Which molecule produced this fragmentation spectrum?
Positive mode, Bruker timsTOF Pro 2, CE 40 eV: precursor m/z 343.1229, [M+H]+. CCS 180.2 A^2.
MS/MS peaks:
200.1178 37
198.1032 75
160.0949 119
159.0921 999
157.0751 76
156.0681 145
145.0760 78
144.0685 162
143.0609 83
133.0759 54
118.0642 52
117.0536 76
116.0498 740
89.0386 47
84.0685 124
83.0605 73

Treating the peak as [M+H]+ leaves a neutral of 343.1229 - 1.0073 = 342.1156 Da.
Candidate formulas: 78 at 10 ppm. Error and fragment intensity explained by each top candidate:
C17H15F5N2 +0.2 ppm, 97%
C14H19FN4O3S -1.7 ppm, 100%
C17H18N4O2S +1.7 ppm, 100%
C14H16F2N4O4 +4.9 ppm, 100%
Fragment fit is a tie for C17H18N4O2S and C14H16F2N4O4. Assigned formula C17H18N4O2S (+1.7 ppm, RDBE 11).
What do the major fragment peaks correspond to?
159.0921 C10H11N2+, loss of C7H8N2O2S
156.0681 C10H8N2+, loss of C7H11N2O2S
145.0760 C9H9N2+, loss of C8H10N2O2S
144.0685 C9H8N2+, loss of C8H11N2O2S
143.0609 C9H7N2+, loss of C8H12N2O2S
116.0498 C8H6N+, loss of C9H13N3O2S
84.0685 C4H8N2+, loss of C13H11N2O2S
Substructure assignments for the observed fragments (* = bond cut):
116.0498 *Cc1ccccc1C#N
84.0685 *N1CCN(*)CC1
Pretty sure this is N#Cc1ccccc1CN1CCN(S(=O)(=O)c2cccnc2)CC1 - formula checks out as C17H18N4O2S.
